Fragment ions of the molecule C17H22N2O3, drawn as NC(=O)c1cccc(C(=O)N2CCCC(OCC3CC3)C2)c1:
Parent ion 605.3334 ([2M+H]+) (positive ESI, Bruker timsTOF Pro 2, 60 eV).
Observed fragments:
148.040(1.00) 214.087(0.17) 231.114(0.19)
249.123(0.33)
Ion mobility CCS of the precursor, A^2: 240.7
